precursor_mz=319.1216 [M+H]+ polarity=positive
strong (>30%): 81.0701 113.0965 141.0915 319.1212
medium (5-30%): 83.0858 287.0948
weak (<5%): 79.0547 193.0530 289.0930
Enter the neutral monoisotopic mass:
318.1135
Molecular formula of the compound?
C17H19ClN2O2
What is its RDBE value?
9
Please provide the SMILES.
COCCC1(C(=O)Nc2ccc3cccc(Cl)c3n2)CCC1
Which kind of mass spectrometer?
Bruker timsTOF Pro 2
CE:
20 eV
Collision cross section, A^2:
172.0
